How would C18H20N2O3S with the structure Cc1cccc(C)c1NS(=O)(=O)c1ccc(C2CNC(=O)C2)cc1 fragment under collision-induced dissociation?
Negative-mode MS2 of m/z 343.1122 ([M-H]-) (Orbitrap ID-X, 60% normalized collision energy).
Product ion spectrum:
160.076 100 C10H10NO-
224.038 28 C10H10NO3S-
176.071 9
63.962 4 O2S-
120.081 4 C8H10N-
